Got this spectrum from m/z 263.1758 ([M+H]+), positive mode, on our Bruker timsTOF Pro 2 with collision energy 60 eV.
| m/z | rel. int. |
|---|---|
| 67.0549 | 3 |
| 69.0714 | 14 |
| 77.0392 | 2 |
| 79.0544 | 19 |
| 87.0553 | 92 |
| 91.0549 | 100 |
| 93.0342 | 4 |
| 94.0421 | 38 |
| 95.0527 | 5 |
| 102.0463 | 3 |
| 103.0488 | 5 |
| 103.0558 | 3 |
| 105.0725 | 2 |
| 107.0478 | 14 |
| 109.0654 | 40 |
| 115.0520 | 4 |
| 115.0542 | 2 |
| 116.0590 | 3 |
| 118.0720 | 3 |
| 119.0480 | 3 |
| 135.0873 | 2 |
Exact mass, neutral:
262.1681
Assign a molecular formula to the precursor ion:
C15H23N2O2+
Fragment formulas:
109.0654 C7H9O+, 94.0421 C6H6O+, 91.0549 C7H7+, 87.0553 C3H7N2O+, 79.0544 C6H7+
Fragment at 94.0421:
C6H6O+
Precursor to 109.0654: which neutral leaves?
C8H14N2O
So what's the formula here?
C15H22N2O2
Calc. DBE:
6
Structural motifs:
urea, benzene ring
Proposed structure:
Cc1cccc(OCCNC(=O)NC2CCCC2)c1
